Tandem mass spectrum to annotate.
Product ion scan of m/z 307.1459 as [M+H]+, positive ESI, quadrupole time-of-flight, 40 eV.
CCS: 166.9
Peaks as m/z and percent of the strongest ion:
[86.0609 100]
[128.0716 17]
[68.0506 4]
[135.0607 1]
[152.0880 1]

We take [M+H]+, so the intact neutral weighs 307.1459 - 1.0073 = 306.1386 Da.
Within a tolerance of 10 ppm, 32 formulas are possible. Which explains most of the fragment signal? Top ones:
C16H19FN2O3 +2.1 ppm, 100%
C16H22N2O2S -5.1 ppm, 100%
C9H16F2N8O2 +7.2 ppm, 100%
Fragment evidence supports C16H19FN2O3 and C16H22N2O2S equally; accepted formula C16H19FN2O3 at +2.1 ppm with RDBE 8.
Identify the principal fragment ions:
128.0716 C6H10NO2+, loss of C10H10FNO
86.0609 C4H8NO+, loss of C12H12FNO2
68.0506 C4H6N+, loss of C12H14FNO3
Identity: (2R,4R)-1-acetyl-N-[1-(2-fluorophenyl)cyclopropyl]-4-hydroxypyrrolidine-2-carboxamide, C16H19FN2O3, structure C1(NC(=O)C2CC(O)CN2C(C)=O)(c2ccccc2F)CC1.
A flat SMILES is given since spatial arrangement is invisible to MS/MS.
